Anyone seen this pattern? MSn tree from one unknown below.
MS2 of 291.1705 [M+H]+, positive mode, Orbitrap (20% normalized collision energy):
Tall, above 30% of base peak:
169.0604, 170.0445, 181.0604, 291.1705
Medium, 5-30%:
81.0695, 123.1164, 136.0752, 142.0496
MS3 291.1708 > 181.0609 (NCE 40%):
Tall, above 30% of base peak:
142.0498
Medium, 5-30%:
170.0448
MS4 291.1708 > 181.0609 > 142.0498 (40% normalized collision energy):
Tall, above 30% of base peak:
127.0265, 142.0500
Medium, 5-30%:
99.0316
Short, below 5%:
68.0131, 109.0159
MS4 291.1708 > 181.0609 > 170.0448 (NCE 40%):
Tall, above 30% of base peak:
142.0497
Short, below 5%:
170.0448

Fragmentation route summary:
C16H23N2O3+ -(C8H14)-> C8H9N2O3+ -(C2HN)-> C6H8NO3+
FORMULA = C16H22N2O3
SMILES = COc1c[nH]c(C(=O)NC2CC2C2CCCCC2)cc1=O
